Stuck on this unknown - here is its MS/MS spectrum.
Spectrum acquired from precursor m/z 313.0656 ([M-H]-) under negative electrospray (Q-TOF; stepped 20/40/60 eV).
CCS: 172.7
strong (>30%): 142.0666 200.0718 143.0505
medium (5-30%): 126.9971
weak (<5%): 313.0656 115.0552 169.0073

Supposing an [M-H]- ion, M works out to 313.0656 + 1.0073 = 314.0729 Da.
Candidates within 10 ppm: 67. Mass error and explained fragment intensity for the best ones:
C16H14N2O3S +1.2 ppm, 100%
C13H15FN2O4S -2.5 ppm, 100%
C11H15ClN6OS +3.9 ppm, 100%
C10H15N6O2PS +4.4 ppm, 100%
Tie-break: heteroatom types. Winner C16H14N2O3S (+1.2 ppm, RDBE 11); runner-up C13H15FN2O4S needs more element kinds.
Consistent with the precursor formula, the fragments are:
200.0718 C12H10NO2-, loss of C4H3NOS
169.0073 C6H5N2O2S-, loss of C10H8O
143.0505 C10H7O-, loss of C6H6N2O2S
126.9971 C4H3N2OS-, loss of C12H10O2
115.0552 C9H7-, loss of C7H6N2O3S
Proposed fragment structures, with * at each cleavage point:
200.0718 *NC(=O)COc1ccc2ccccc2c1
169.0073 *CC(=O)NCc1csc(=O)[nH]1
143.0505 *Oc1ccc2ccccc2c1
126.9971 *NCc1csc(=O)[nH]1
These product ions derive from C(=O)(COc1ccc2ccccc2c1)NCc1csc(=O)[nH]1, molecular formula C16H14N2O3S.
